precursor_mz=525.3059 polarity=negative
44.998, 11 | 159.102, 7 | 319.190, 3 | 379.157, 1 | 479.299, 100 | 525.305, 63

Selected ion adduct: [M+HCOO]-. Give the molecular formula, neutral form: C27H44O7. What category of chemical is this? Bile acids, alcohols and derivatives. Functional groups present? ketone; alcohol; steroid-type tetracycle. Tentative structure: CC(C)(O)CCC(O)C(C)(O)C1CCC2(O)C3=CC(=O)C4CC(O)C(O)CC4(C)C3CCC12C. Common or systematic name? 20-HYDROXYECDYSONE. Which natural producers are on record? Rhaponticum carthamoides, Ajuga reptans, Rhaponticum integrifolium, among others. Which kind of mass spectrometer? Orbitrap ID-X. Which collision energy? NCE 20%.
